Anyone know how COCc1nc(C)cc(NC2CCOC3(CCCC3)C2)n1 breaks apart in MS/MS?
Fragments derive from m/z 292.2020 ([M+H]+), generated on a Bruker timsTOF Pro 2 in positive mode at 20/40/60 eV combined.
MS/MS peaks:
peak 67.054 3 / peak 81.045 4 / peak 85.065 3 / peak 105.045 4 / peak 107.061 6 / peak 122.072 16 / peak 148.087 4 / peak 154.098 23 / peak 180.114 26 / peak 192.114 7 /
peak 210.125 8 / peak 292.203 100
